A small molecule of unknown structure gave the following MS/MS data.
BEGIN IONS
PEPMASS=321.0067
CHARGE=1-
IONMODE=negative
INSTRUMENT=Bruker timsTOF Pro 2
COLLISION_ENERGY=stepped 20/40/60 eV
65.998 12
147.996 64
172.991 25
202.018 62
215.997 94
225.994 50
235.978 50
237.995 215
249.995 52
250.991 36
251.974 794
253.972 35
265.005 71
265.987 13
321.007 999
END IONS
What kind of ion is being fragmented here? [M-H]-
What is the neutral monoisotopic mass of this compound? 322.0137
MS2 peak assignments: 251.974 C10H4Cl2N3O-; 237.995 C10H6Cl2N3-; 235.978 C10H4Cl2N3-; 225.994 C9H6Cl2N3-; 215.997 C10H3ClN3O-; 202.018 C10H5ClN3-
For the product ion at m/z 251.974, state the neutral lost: C2H3N3
What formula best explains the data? C12H8Cl2N6O
Present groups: amide; benzene ring; pyrazole; aryl chloride
Assigned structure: c1[nH]nnc1C(=O)Nc1cc(-c2cc(Cl)cc(Cl)c2)[nH]n1
